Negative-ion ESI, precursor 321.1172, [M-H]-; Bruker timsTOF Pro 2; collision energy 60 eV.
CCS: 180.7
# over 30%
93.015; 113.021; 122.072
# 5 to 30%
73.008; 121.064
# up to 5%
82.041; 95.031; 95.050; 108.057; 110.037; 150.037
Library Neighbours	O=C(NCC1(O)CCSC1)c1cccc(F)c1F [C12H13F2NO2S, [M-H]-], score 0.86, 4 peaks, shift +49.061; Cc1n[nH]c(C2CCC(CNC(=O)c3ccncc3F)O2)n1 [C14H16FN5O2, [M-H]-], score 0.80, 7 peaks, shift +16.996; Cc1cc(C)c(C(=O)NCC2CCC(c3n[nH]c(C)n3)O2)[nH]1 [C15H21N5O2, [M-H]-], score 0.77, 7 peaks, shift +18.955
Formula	C15H16F2N4O2
Rdbe	9
Smiles	Cc1n[nH]c(C2CCC(CNC(=O)c3cccc(F)c3F)O2)n1
